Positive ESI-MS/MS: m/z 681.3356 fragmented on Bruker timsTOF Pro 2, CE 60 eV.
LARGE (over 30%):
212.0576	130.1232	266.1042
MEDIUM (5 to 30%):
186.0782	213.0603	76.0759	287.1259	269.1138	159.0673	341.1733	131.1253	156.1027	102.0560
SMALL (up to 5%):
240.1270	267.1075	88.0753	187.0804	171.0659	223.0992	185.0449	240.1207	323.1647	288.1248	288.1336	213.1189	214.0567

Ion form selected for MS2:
[2M+H]+
Formula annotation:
C17H20N6O2
Functional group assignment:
alcohol; nitrile; urea; pyridine; pyrazole
Assigned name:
1-[1-(3-cyanopyridin-2-yl)-1H-pyrazol-4-yl]-3-cyclobutyl-3-(3-hydroxypropyl)urea
Annotated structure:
N#Cc1cccnc1-n1cc(NC(=O)N(CCCO)C2CCC2)cn1
